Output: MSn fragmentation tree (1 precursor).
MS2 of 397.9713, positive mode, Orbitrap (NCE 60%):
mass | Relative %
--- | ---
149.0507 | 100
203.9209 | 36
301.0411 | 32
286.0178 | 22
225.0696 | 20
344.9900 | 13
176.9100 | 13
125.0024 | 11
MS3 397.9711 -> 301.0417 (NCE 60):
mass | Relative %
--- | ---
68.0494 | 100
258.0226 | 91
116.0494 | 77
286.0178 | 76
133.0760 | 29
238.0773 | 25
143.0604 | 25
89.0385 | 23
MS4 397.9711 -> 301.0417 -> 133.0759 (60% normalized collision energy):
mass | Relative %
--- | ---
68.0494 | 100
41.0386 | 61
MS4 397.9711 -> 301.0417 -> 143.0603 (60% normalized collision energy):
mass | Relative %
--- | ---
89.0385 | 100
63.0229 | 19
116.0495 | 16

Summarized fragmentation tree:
C15H11BrClFN3O2+ -(BrH2O)-> C15H9ClFN3O+ -(C7ClFNO)-> C8H9N2+
Question: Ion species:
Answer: [M+H]+
Question: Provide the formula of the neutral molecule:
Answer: C15H10BrClFN3O2
Question: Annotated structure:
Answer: c1(C(=O)O)cc2c(ncn2C)c(F)c1Nc1ccc(Br)cc1Cl
